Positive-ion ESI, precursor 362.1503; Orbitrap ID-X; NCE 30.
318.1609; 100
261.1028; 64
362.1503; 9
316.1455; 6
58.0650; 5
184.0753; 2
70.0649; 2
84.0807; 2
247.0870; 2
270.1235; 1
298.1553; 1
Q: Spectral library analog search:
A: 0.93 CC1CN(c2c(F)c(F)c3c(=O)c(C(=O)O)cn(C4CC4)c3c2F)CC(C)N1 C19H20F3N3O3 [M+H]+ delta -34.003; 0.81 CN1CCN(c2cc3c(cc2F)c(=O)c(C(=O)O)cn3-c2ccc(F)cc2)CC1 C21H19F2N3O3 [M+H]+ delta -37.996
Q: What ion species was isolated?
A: [M+H]+
Q: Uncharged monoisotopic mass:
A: 361.1438
Q: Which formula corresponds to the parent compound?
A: C18H20FN3O4
Q: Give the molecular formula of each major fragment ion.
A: 318.1609 C17H21FN3O2+, 316.1455 C17H19FN3O2+, 58.0650 C3H8N+
Q: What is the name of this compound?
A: Levofloxacin
Q: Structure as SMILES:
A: CC1COc2c(N3CCN(C)CC3)c(F)cc3c(=O)c(C(=O)O)cn1c23
Q: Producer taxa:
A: Streptomyces hygroscopicus
